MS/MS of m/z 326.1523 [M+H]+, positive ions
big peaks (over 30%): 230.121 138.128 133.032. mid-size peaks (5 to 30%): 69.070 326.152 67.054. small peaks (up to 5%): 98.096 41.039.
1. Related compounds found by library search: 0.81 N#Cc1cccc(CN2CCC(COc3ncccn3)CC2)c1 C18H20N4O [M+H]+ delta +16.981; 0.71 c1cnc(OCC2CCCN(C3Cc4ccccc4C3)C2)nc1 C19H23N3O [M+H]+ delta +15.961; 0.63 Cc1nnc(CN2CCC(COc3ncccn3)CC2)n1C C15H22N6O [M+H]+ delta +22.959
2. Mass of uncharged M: 325.1460
3. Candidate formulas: C16H16FN7 (-0.3 ppm), C15H23N3O3S (-3.0 ppm), C12H25Cl2N5O (+4.3 ppm), C13H22F3N3OS (+4.5 ppm); 18 CHNOPSFCl formulas within 5 ppm
4. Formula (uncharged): C15H23N3O3S
5. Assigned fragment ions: 230.121 C11H20NO2S+, 138.128 C9H16N+, 133.032 C5H9O2S+, 98.096 C6H12N+, 69.070 C5H9+, 67.054 C5H7+, 41.039 C3H5+
6. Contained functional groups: sulfone; tertiary amine; piperidine; pyrimidine
7. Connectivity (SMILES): O=S1(=O)CCC(CN2CCC(COc3ncccn3)CC2)C1
8. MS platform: Orbitrap ID-X, MSn scans merged into one pseudo-MS2
9. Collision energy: merged NCE 20/30/40/45/60
